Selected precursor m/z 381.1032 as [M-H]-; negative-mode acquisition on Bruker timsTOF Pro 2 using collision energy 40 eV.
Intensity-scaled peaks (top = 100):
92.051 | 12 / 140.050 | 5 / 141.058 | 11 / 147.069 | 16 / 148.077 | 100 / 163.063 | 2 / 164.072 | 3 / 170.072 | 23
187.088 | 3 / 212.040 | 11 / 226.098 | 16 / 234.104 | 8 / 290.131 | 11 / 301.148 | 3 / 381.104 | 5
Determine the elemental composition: C19H18N4O3S. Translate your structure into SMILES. CCC(=O)Nc1ccc(S(=O)(=O)Nc2ccc(-c3ccccc3)nn2)cc1.
